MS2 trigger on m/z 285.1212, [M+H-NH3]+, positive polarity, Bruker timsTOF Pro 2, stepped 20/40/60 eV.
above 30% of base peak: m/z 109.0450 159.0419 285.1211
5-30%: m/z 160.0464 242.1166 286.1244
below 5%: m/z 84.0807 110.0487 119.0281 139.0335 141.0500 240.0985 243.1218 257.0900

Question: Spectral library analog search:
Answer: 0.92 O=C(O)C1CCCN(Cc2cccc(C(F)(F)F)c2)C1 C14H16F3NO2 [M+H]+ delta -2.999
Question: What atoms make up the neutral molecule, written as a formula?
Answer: C14H18F3N3O
Question: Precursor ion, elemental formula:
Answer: C14H16F3N2O+
Question: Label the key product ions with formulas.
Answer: 242.1166 C13H15F3N+; 240.0985 C13H13F3N+; 159.0419 C8H6F3+; 109.0450 C7H6F+; 84.0807 C5H10N+
Question: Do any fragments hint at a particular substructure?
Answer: 84.0807 = tetrahydropyridinium (piperidine type)
Question: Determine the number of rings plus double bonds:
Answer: 6
Question: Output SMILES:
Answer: NC(=O)N1CCC(NCc2ccccc2C(F)(F)F)CC1
